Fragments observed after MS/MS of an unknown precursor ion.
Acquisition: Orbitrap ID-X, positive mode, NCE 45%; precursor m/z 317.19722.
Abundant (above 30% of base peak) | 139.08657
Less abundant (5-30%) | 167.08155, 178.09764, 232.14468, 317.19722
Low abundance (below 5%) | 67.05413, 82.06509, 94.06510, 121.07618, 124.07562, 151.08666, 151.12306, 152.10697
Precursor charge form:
[M+H]+
Neutral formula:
C17H24N4O2
Which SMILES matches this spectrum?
CN(C)c1ccnc(C(=O)N2CCC(N3CCCC3=O)CC2)c1
